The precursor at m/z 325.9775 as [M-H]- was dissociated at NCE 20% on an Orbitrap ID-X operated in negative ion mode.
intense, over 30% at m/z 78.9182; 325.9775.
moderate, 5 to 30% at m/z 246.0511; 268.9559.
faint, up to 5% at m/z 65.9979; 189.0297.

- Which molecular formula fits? C11H10BrN3O4
- What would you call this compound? 5-bromo-N-(1,3-dimethyl-2,6-dioxo-1,2,3,6-tetrahydro-4-pyrimidinyl)-2-furamide
- Inferred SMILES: Cn1c(NC(=O)c2ccc(Br)o2)cc(=O)n(C)c1=O
